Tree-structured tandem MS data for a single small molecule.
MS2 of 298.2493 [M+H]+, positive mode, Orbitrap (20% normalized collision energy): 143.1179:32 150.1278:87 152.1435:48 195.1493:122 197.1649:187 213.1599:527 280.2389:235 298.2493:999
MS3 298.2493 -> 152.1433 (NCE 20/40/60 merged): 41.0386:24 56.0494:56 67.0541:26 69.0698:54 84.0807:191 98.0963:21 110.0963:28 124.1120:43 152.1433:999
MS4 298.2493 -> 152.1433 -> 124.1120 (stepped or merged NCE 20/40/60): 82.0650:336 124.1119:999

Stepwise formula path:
C16H32N3O2+ -(C6H14N2O2)-> C10H18N+ -(C2H4)-> C8H14N+
1. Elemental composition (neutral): C16H31N3O2
2. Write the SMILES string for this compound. CC(C)NC(=O)CN1CCC(O)(CN2CCCCC2)CC1
